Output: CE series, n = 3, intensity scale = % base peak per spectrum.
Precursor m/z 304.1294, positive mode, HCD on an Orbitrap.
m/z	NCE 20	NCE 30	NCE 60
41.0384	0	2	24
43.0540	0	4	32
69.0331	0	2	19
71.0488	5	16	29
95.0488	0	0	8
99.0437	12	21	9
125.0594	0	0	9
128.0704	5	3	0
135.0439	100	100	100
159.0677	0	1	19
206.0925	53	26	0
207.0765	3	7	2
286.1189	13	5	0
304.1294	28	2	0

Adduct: [M+H]+
Fragments: 286.1189 C15H16N3O3+; 206.0925 C10H12N3O2+; 99.0437 C5H7O2+; 71.0488 C4H7O+; 69.0331 C4H5O+; 43.0540 C3H7+; 41.0384 C3H5+
Formula: C15H17N3O4
Smiles: COc1ccc(-c2nc(CNC(=O)C3CCOC3)no2)cc1
Name: N-{[5-(4-METHOXYPHENYL)-1,2,4-OXADIAZOL-3-YL]METHYL}OXOLANE-3-CARBOXAMIDE
